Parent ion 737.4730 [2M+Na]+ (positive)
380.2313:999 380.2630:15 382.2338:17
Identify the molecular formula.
C21H31N3O2
Assign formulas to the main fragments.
380.2313 C21H31N3NaO2+
Instrument:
Bruker timsTOF Pro 2
Collision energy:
40 eV
CCS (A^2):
274.9
